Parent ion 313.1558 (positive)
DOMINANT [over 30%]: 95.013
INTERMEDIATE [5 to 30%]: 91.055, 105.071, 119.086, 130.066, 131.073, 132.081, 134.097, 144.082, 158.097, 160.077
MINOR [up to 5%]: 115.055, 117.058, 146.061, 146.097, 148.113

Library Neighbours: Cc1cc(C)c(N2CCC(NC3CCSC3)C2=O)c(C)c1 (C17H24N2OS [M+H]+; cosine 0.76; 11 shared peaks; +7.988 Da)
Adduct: [M+H]+
Formula: C18H20N2O3
Fragments: 160.077 C10H10NO+, 158.097 C11H12N+, 144.082 C10H10N+, 119.086 C9H11+, 95.013 C5H3O2+
Smiles: C1(=O)C(NC(=O)c2ccoc2)CCN1c1c(C)cc(C)cc1C
Instrument: Bruker timsTOF Pro 2
Collision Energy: 60 eV
Ccs: 175.2
